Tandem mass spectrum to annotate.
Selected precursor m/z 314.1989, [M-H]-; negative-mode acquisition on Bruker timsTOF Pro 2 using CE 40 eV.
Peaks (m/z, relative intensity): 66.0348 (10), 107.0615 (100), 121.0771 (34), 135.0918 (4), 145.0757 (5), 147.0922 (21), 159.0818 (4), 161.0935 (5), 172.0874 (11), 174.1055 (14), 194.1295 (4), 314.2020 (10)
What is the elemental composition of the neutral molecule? C17H25N5O. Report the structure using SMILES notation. CCc1ncc(CN2CC(OC)CC2c2nc(C)c(C)[nH]2)cn1. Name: 5-{[(2S,4R)-2-(4,5-dimethyl-1H-imidazol-2-yl)-4-methoxypyrrolidin-1-yl]methyl}-2-ethylpyrimidine.
